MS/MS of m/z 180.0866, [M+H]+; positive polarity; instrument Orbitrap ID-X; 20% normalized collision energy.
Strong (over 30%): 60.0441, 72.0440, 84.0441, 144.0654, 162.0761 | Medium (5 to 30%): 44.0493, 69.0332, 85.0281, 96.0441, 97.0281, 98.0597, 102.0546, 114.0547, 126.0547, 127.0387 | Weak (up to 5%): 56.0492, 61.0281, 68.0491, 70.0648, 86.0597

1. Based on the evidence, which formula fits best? C6H13NO5
2. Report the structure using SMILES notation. NC(C(O)C=O)C(O)C(O)CO
3. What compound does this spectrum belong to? Kanosamine
